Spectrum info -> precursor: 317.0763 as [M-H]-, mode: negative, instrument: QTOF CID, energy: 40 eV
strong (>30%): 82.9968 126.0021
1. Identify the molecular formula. C16H15FN2O2S
2. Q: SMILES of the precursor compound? NC(=O)c1csc(C(=O)NC(c2ccc(F)cc2)C2CC2)c1
3. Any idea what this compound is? N2-[cyclopropyl(4-fluorophenyl)methyl]thiophene-2,4-dicarboxamide
